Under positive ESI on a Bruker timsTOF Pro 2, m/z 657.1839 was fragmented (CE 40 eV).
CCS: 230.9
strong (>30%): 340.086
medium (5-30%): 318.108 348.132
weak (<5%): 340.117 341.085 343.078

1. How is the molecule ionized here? [2M+Na]+
2. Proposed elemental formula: C16H13F2N3O2
